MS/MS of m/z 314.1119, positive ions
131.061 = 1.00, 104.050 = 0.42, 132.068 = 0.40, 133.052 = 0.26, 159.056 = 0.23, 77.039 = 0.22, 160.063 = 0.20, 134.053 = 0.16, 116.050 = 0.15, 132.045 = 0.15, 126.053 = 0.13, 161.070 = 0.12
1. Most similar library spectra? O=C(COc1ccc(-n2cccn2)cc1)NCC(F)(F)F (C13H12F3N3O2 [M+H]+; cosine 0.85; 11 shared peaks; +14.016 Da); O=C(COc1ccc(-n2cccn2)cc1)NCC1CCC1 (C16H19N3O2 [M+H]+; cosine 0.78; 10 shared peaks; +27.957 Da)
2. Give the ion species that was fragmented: [M+H]+
3. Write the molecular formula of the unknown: C14H14F3N3O2
4. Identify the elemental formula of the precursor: C14H15F3N3O2+
5. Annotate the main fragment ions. 159.056 C9H7N2O+; 133.052 C8H7NO+; 132.068 C8H8N2+; 131.061 C8H7N2+; 77.039 C6H5+
6. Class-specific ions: 77.039 = phenyl
7. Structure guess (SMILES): CN(CC(F)(F)F)C(=O)COc1ccc(-n2cccn2)cc1
8. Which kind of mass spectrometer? Bruker timsTOF Pro 2
9. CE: 60 eV
10. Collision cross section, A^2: 170.3
